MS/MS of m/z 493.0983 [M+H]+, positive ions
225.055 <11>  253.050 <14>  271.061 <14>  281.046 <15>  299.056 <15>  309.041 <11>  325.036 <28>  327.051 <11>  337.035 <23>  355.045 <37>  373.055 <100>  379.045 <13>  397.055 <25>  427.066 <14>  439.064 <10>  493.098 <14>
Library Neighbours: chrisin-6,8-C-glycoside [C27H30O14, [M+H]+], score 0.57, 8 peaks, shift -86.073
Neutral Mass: 492.0904
Formula: C22H20O13
Fragments: 397.055 C20H13O9+, 373.055 C18H13O9+, 355.045 C18H11O8+
Class: Anthracenes
Smiles: C1(O)C(O)C(CO)OC(c2c(O)c(O)c3c(c2O)C(=O)c2c(cc(O)c(C(=O)O)c2C)C3=O)C1O
Name: Carminic acid
Instrument: Orbitrap ID-X, MSn scans merged into one pseudo-MS2
Collision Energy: stepped or merged NCE 15/20/40/60
